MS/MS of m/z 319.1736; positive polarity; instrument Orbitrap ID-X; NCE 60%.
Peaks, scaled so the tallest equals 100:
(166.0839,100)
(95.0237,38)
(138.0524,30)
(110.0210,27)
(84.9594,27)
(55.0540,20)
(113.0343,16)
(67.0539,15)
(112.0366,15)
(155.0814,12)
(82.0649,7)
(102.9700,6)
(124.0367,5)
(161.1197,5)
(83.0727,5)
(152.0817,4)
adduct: [M+H]+
neutral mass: 318.1667
precursor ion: C14H22F3N4O+
fragments: 166.0839 C7H11F3N+; 138.0524 C5H7F3N+; 95.0237 C4H3N2O+
formula: C14H21F3N4O
rdbe: 5
groups: amide; tertiary amine; piperidine; pyrazole; trifluoromethyl
smiles: C1(NC(=O)c2ccn(C(C)C)n2)CCCN(CC(F)(F)F)C1
